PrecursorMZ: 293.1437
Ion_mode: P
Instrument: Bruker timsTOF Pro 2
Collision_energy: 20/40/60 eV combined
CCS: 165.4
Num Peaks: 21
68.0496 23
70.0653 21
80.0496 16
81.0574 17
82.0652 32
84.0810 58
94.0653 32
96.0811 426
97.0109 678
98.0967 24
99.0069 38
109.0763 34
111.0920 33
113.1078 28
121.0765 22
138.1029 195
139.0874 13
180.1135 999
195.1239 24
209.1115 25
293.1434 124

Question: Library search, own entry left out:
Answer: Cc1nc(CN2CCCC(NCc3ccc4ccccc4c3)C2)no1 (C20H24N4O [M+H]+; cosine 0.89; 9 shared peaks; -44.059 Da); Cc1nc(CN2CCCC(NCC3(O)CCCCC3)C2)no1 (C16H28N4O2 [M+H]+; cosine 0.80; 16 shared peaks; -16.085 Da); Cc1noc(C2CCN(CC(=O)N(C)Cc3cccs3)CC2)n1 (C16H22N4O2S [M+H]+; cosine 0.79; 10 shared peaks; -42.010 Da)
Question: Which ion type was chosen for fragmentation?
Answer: [M+H]+
Question: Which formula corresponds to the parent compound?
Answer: C14H20N4OS
Question: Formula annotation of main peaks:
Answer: 180.1135 C9H14N3O+; 97.0109 C5H5S+; 96.0811 C6H10N+
Question: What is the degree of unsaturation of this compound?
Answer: 7
Question: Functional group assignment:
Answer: secondary amine; tertiary amine; piperidine; thiophene
Question: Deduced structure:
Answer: Cc1nc(CN2CCCC(NCc3cccs3)C2)no1
